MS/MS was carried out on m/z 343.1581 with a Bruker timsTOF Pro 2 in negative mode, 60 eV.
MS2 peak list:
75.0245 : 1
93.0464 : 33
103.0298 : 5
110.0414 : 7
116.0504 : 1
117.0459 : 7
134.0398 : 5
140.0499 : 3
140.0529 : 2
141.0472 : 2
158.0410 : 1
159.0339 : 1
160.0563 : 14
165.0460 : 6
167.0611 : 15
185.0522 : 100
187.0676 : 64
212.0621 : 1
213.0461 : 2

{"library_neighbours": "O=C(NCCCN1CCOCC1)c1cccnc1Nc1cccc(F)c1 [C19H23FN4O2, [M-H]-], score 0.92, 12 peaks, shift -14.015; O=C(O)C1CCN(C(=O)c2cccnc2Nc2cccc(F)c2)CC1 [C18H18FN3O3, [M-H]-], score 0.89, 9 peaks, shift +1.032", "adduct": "[M-H]-", "candidate_formulas": "C18H21FN4O2 (+1.5 ppm), C15H25ClF4N2 (+3.3 ppm), C10H20N10O4 (-4.4 ppm); 55 CHNOPSFCl formulas within 10 ppm", "formula": "C18H21FN4O2", "rdbe": "10", "smiles": "CC(C)(C)NC(=O)CNC(=O)c1cccnc1Nc1cccc(F)c1"}
